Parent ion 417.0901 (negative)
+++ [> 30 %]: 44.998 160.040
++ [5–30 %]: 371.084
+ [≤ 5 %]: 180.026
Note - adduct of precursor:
[M+HCOO]-
Calculate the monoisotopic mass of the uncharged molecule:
372.0922
Possible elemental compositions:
C19H14F2N2O4 (-0.7 ppm), C10H20ClF3N2O7 (+2.1 ppm), C22H13FN2O3 (+2.4 ppm), C19H18Cl2N4 (+2.8 ppm); 74 CHNOPSFCl formulas within 5 ppm
What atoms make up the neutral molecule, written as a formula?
C19H14F2N2O4
Which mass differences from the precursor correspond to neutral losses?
CH2O2 (formic acid from the adduct) to 371.084
Can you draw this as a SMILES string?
O=C(CNC(=O)c1ccccc1)OCc1cc(-c2ccc(F)cc2F)on1
Which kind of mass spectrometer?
Orbitrap ID-X
CE:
NCE 15%
